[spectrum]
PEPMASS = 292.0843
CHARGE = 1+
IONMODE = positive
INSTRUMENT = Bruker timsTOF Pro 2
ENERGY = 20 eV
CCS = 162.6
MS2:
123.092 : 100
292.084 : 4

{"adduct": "[M+H]+", "neutral_mass": "291.0766", "candidate_formulas": "C10H12F3N5S (+1.6 ppm), C7H10F5N5O2 (+5.4 ppm), C9H16F3NO4S (+6.2 ppm), C12H13N5O2S (-6.8 ppm), C10H7F2N9 (-7.6 ppm); 42 CHNOPSFCl formulas within 10 ppm", "formula": "C10H12F3N5S", "rdbe": "6", "smiles": "Cc1nn(C)c(C)c1CNc1nnc(C(F)(F)F)s1"}
